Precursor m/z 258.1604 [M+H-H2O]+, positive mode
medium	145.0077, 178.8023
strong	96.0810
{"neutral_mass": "275.1634", "formula": "C15H21N3O2", "groups": "alcohol, tertiary amine, piperidine, alkyne", "smiles": "CC#CCN1CCCC(O)(Cc2nc(C3CC3)no2)C1", "name": "1-(but-2-yn-1-yl)-3-[(3-cyclopropyl-1,2,4-oxadiazol-5-yl)methyl]piperidin-3-ol", "instrument": "Bruker timsTOF Pro 2", "collision_energy": "40 eV", "ccs": "159.6"}
